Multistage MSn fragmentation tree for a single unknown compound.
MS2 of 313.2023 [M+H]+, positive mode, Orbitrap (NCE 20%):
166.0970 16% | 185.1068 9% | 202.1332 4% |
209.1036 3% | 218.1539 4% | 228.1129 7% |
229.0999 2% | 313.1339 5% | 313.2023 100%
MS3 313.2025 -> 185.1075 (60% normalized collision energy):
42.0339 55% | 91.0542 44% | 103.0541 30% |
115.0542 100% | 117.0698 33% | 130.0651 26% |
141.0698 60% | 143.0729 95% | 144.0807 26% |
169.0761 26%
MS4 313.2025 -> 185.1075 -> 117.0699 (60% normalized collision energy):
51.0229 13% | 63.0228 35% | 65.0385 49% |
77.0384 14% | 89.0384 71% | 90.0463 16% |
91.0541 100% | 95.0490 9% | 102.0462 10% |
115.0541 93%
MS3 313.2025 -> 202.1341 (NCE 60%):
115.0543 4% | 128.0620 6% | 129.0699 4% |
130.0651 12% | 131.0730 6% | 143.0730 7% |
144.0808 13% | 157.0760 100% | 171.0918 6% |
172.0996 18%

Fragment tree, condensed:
C18H25N4O+ -(C6H12N2O)-> C12H13N2+
C18H25N4O+ -(C6H9NO)-> C12H16N3+
- Deduce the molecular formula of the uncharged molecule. C18H24N4O
- Structure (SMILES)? Cn1nccc1-c1ccc(CCNC(=O)NC2CCCC2)cc1
